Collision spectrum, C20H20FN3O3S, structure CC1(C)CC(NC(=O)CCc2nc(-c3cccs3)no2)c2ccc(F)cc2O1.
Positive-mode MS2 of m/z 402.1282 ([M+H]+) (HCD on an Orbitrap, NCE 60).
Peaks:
41.0386   0.03 / 43.0179   0.07 / 43.0543   0.02 / 67.0541   0.04 / 72.0443   0.04 / 100.0392   0.05 / 109.0447   0.43 / 123.0603   0.13 / 125.0396   0.64 / 131.0855   0.07 / 137.0396   0.25 / 139.0553   0.07 / 146.0525   0.02 / 150.0475   0.04 / 151.0553   0.36 / 151.0917   0.12 / 159.0802   0.03 / 161.0760   0.04 / 164.0632   0.13 / 179.0867   1.00
